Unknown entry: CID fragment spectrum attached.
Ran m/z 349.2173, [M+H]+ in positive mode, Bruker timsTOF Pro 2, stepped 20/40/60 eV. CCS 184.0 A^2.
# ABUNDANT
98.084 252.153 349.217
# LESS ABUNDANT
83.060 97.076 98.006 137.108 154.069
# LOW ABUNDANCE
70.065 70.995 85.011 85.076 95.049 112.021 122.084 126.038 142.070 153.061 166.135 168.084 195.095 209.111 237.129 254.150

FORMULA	C17H28N6S
SMILES	CCn1ncnc1CN1CCN(Cc2csc(C(C)(C)C)n2)CC1
